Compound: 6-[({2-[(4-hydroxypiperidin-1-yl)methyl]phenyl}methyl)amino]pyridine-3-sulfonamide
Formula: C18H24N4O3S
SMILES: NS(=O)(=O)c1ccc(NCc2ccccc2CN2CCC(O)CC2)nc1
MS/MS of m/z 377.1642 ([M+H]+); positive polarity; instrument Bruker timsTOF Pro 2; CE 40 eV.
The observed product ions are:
276.081	999
105.071	307
204.140	260
274.065	176
157.008	142
184.018	86
91.055	45
195.092	39
175.018	28
103.055	27
CCS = 187.5
